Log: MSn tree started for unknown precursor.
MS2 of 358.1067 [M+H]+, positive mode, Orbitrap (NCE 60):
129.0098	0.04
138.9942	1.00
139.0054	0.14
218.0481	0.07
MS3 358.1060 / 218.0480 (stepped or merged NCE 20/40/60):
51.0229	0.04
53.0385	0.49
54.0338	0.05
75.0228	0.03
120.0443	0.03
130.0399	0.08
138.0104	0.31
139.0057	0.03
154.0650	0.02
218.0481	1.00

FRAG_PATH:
C17H17ClN5O2+, minus C6H8N2O2 gives C11H9ClN3+
FORMULA	C17H16ClN5O2
SMILES	Cc1cc(NC(=O)c2ccccc2Cl)n(-c2nc(=O)c(C)c(C)[nH]2)n1
